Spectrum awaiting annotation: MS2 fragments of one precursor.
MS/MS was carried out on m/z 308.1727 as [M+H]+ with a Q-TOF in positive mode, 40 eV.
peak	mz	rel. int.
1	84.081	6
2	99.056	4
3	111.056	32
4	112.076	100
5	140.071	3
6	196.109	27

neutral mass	307.1644
precursor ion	C14H22N5O3+
fragments	196.109 C9H14N3O2+; 112.076 C6H10NO+; 111.056 C5H7N2O+
formula	C14H21N5O3
rdbe	7
groups	tertiary amine, morpholine
smiles	CC(C)c1nc(CN2CC(C)OC(c3nnc(C)o3)C2)no1
